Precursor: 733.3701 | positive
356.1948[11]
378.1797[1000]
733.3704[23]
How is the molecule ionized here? [2M+Na]+. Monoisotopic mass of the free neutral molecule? 355.1896. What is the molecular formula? C20H25N3O3. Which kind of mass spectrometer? Bruker timsTOF Pro 2. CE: 20/40/60 eV combined. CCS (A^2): 270.2.
